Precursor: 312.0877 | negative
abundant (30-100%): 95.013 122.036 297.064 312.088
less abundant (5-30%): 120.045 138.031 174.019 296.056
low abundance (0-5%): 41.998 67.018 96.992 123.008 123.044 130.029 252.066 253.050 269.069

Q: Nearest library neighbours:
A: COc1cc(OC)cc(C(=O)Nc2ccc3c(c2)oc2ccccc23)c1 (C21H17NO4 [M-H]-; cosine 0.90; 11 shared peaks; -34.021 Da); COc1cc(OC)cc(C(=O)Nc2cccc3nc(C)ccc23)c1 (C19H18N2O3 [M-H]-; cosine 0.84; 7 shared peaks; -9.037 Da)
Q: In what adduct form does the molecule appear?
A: [M-H]-
Q: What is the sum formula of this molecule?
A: C17H15NO5
Q: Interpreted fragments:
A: 297.064 C16H11NO5-, 269.069 C15H11NO4-, 174.019 C9H4NO3-, 123.044 C7H7O2-, 122.036 C7H6O2-, 120.045 C7H6NO-, 41.998 CNO-
Q: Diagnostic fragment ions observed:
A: 41.998 = cyanate
Q: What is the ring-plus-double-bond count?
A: 11
Q: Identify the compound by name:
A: 3,5-dimethoxy-N-(1-oxo-1,3-dihydro-2-benzofuran-5-yl)benzamide
Q: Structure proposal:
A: c1cc(NC(=O)c2cc(OC)cc(OC)c2)cc2c1C(=O)OC2
Q: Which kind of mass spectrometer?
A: Orbitrap ID-X
Q: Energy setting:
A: NCE 45%
